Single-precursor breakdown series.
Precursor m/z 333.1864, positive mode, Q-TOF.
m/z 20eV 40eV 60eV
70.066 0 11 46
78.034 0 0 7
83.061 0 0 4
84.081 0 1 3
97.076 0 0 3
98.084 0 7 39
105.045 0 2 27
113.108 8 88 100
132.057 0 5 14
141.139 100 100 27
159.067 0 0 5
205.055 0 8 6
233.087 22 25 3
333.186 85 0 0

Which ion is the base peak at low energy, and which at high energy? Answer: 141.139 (C8H17N2+) and 113.108 (C6H13N2+), respectively.
ADDUCT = [M+H]+
FORMULA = C16H24N6S
SMILES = CN1CCN(CCCSc2nnc(-c3ccccn3)n2C)CC1
NAME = 1-methyl-4-(3-{[4-methyl-5-(pyridin-2-yl)-4H-1,2,4-triazol-3-yl]sulfanyl}propyl)piperazine
